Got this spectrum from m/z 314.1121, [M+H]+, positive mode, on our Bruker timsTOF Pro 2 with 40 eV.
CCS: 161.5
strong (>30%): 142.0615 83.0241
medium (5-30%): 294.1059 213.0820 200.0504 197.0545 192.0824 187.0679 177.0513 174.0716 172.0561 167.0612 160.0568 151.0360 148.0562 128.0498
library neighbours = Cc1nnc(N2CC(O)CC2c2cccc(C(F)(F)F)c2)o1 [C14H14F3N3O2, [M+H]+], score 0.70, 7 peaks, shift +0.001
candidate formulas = C14H14F3N3O2 (+3.2 ppm), C17H13F2N3O (+6.9 ppm), C13H16FN3O5 (-8.2 ppm), C11H23NO5S2 (+9.8 ppm); 47 CHNOPSFCl formulas within 10 ppm
formula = C14H14F3N3O2
fragments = 294.1059 C14H14F2N3O2+; 192.0824 C11H11FNO+; 177.0513 C11H7F2+; 142.0615 C5H8N3O2+; 83.0241 C3H3N2O+
neutral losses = FH (hydrogen fluoride) to 294.1059
smiles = Cc1nnc(N2CC(O)CC2c2ccccc2C(F)(F)F)o1
